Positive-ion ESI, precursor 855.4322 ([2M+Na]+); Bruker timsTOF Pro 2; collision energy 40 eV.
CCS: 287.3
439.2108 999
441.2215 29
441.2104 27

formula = C25H28N4O2
